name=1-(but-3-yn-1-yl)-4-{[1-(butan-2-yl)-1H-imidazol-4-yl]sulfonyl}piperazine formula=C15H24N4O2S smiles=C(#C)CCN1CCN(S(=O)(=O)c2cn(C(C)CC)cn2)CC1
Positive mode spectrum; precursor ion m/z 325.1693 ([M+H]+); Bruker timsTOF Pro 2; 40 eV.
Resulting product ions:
> 70.065 [0.06] C4H8N+
> 80.049 [0.02] C5H6N+
> 81.045 [0.03] C4H5N2+
> 84.068 [0.03] C4H8N2+
> 94.066 [0.07] C6H8N+
> 96.081 [0.03] C6H10N+
> 97.077 [0.10] C5H9N2+
> 98.084 [0.06] C5H10N2+
> 99.092 [1.00] C5H11N2+
> 108.081 [0.07] C7H10N+
> 130.991 [0.05] C3H3N2O2S+
> 135.092 [0.02] C8H11N2+
> 137.108 [0.09] C8H13N2+
> 139.124 [0.02] C8H15N2+
> 174.034 [0.04]
> 187.054 [0.05]
> 201.069 [0.05] C8H13N2O2S+
> 229.075 [0.08] C8H13N4O2S+
> 269.106 [0.03] C11H17N4O2S+
